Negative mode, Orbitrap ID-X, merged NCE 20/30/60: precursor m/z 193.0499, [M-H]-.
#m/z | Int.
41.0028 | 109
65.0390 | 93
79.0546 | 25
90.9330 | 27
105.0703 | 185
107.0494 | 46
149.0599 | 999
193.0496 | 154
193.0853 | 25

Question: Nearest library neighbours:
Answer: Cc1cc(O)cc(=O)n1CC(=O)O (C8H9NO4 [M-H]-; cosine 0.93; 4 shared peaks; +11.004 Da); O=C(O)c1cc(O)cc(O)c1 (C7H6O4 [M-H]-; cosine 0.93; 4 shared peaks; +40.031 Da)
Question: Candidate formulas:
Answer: C8H12F2OS (-2.7 ppm), C11H11FS (+3.2 ppm), C10H10O4 (-3.8 ppm); 4 CHNOPSFCl formulas within 5 ppm
Question: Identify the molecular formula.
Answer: C10H10O4
Question: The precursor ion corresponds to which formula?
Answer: C10H9O4-
Question: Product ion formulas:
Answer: 149.0599 C9H9O2-; 107.0494 C7H7O-; 105.0703 C8H9-; 65.0390 C5H5-; 41.0028 C2HO-
Question: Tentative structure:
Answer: O=C(O)CC1COc2cc(O)ccc21
